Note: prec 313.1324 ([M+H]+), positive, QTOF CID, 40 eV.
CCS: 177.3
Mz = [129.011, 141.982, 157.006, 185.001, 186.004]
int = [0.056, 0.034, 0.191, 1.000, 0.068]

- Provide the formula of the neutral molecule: C15H21ClN2O3
- Interpreted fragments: 185.001 C8H6ClO3+, 157.006 C7H6ClO2+, 129.011 C6H6ClO+
- Molecular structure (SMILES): COc1cc(C(=O)N2CCC(N)C2)cc(Cl)c1OCCC
